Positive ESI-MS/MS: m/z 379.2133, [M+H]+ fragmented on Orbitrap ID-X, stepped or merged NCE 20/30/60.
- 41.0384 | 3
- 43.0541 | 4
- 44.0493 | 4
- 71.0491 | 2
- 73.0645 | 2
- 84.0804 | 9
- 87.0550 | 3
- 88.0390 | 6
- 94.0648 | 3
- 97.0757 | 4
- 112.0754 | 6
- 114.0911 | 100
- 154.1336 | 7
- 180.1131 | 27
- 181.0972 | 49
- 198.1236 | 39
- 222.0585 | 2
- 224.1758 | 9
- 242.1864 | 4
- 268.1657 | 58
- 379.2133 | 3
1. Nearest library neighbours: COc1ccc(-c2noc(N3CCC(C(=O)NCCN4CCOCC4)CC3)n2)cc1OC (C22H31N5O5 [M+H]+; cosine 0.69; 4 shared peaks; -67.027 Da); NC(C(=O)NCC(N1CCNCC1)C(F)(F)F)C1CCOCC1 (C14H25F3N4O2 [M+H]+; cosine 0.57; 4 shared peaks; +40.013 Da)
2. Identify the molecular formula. C19H27FN4O3
3. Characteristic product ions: 84.0804 = tetrahydropyridinium (piperidine type)
4. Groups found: amide, urea, benzene ring, piperidine, aryl fluoride
5. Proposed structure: CC(C)C(=O)NCCNC(=O)C1CCCN(C(=O)Nc2ccccc2F)C1
